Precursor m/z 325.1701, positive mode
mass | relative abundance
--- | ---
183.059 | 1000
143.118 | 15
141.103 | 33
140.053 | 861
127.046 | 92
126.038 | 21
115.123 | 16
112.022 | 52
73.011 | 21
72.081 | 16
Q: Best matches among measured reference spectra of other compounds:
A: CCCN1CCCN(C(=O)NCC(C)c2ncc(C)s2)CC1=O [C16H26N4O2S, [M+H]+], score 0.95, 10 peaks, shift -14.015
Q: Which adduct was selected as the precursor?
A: [M+H]+
Q: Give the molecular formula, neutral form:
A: C15H24N4O2S
Q: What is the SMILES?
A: CCN1CCCN(C(=O)NCC(C)c2ncc(C)s2)CC1=O
Q: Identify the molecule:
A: 4-ethyl-N-[2-(5-methyl-1,3-thiazol-2-yl)propyl]-3-oxo-1,4-diazepane-1-carboxamide
Q: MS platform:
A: Bruker timsTOF Pro 2
Q: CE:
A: 40 eV
Q: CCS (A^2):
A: 173.4
